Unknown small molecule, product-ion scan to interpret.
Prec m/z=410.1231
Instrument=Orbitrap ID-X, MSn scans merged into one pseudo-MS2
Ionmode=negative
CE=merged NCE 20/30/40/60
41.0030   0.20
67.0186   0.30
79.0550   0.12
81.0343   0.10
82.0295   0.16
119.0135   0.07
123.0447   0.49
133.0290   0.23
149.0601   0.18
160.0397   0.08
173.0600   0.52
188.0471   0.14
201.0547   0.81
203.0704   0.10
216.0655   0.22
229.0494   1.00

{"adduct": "[M-H]-", "neutral_mass": "411.1318", "precursor_ion": "C22H20NO7-", "formula": "C22H21NO7", "class": "Amino acids, peptides, and analogues", "groups": "carboxylic acid; amide; phenol; benzene ring", "smiles": "c1(C)cc(O)c2c(C)c(CC(=O)NC(Cc3ccc(O)cc3)C(=O)O)c(=O)oc2c1", "name": "EiM07-29502"}
